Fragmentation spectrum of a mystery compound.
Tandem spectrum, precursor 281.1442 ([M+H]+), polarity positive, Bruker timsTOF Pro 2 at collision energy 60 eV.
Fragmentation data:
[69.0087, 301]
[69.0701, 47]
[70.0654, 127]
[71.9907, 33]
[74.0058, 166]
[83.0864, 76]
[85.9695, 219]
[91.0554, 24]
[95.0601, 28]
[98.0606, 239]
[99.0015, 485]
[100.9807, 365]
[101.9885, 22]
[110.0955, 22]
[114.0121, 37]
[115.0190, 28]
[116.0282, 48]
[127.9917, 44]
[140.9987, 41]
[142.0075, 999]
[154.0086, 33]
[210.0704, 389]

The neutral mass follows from [M+H]+ as 281.1442 - 1.0073 = 280.1369 Da.
10 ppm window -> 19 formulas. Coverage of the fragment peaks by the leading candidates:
C10H21FN4O2S 0.0 ppm, 58%
C11H25N2O2PS -1.8 ppm, 55%
C13H20N4OS +4.1 ppm, 93%
C12H22ClFN2O2 +5.5 ppm, 74%
The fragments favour C13H20N4OS (+4.1 ppm; RDBE 6).
Can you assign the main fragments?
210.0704 C9H12N3OS+, loss of C4H9N
142.0075 C4H4N3OS+, loss of C9H17N
99.0015 C3H3N2S+, loss of C10H18N2O
98.0606 C5H8NO+, loss of C8H13N3S
83.0864 C6H11+, loss of C7H10N4OS
70.0654 C4H8N+, loss of C9H13N3OS
69.0087 C2HN2O+, loss of C11H20N2S
Record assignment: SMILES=C=CCN(C)C(=O)Nc1nnc(CC2CCCC2)s1; formula=C13H20N4OS
